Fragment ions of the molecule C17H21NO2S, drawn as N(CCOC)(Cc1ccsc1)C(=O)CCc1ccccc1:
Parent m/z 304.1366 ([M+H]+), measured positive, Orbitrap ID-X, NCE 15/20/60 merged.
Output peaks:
304.1367,10
272.1104,11
172.0786,4
105.0695,4
97.0101,100
88.0752,3
76.0752,13
